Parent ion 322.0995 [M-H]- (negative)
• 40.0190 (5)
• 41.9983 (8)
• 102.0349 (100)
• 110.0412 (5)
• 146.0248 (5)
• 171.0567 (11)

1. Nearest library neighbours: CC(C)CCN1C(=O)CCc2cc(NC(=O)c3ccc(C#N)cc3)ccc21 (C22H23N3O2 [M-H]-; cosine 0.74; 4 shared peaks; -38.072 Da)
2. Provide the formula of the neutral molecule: C18H14FN3O2
3. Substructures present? amide; lactam; nitrile; benzene ring; aryl fluoride
4. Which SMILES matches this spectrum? N#Cc1ccc(C(=O)NC2CCN(c3ccc(F)cc3)C2=O)cc1
5. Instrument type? Orbitrap ID-X
6. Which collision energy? 60% (normalized)
